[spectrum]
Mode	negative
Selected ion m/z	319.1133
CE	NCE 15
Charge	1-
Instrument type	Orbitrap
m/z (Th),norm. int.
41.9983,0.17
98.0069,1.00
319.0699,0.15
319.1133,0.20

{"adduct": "[M-H]-", "formula": "C16H20N2O3S", "smiles": "Cc1ccc(C(CNC(=O)Nc2cccs2)OCCO)cc1"}
